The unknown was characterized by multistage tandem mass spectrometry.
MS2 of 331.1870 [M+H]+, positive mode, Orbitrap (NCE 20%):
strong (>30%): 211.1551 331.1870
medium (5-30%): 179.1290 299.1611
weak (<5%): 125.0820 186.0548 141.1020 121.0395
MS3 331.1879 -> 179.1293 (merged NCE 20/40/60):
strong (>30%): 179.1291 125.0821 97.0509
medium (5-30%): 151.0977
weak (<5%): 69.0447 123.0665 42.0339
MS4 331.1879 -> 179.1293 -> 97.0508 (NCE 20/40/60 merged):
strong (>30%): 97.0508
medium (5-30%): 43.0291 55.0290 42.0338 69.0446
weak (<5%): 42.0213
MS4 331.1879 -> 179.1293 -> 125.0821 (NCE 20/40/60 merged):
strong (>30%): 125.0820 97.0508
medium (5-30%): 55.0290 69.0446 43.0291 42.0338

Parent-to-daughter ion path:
C16H23N6O2+ -(C7H8N2O2)-> C9H15N4+ -(C4H6)-> C5H9N4+
{"formula": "C16H22N6O2", "smiles": "CCn1c(C(=O)Nc2ccccn2)nnc1N1CCC(OC)CC1"}
